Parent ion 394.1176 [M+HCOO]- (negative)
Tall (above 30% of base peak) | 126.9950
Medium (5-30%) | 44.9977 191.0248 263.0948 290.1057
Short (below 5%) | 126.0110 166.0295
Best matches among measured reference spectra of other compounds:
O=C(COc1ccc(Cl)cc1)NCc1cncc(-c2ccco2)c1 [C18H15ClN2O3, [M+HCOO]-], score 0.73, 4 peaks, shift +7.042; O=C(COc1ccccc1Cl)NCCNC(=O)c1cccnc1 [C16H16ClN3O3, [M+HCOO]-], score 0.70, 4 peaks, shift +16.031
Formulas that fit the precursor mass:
C17H20ClN3O3 (+0.2 ppm), C10H19F4N5O2S (-0.5 ppm), C14H24Cl2F3NO (+2.0 ppm), C13H18F3N5OS (+2.8 ppm), C15H19N5O3S (-4.2 ppm); 36 CHNOPSFCl formulas within 5 ppm
What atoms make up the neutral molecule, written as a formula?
C17H20ClN3O3
What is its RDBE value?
9
Elucidated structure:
O=C(COc1ccc(Cl)cc1)Nc1cnn(CC2CCOCC2)c1
MS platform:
Orbitrap ID-X
Which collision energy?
60% (normalized)
